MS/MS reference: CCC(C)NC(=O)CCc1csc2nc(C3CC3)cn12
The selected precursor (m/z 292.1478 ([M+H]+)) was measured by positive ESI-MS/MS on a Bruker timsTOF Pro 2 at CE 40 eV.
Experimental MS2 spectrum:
96.045 13 C5H6NO+
118.065 6
139.033 11 C6H7N2S+
140.041 8
141.049 23
150.035 9
151.034 7 C7H7N2S+
159.092 19
163.033 10 C8H7N2S+
177.049 69 C9H9N2S+
178.056 100 C9H10N2S+
191.028 6 C9H7N2OS+
191.064 77 C10H11N2S+
193.080 18 C10H13N2S+
219.060 61 C11H11N2OS+
236.086 54 C11H14N3OS+
292.149 71 C15H22N3OS+
